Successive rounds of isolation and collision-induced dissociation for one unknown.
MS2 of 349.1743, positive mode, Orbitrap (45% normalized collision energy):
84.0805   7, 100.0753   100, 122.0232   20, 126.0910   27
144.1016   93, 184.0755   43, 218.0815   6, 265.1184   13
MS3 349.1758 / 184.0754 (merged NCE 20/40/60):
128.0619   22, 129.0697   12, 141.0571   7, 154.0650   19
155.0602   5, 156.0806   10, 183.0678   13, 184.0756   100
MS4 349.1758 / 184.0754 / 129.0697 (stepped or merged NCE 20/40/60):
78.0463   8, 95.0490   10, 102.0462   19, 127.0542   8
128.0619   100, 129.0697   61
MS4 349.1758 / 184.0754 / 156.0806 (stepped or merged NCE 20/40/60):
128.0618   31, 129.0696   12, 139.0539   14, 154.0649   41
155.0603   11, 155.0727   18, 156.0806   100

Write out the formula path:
C18H25N2O5+, minus C6H15NO4 gives C12H10NO+, minus C2HNO gives C10H9+
C18H25N2O5+, minus C6H15NO4 gives C12H10NO+, minus CO gives C11H10N+
Ionized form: [M+H]+
State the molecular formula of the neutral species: C18H24N2O5
Give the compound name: methyl {5-[2-hydroxy-3-(4-morpholinyl)propoxy]-1H-indol-3-yl}acetate
Structure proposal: COC(=O)Cc1c[nH]c2ccc(OCC(O)CN3CCOCC3)cc12
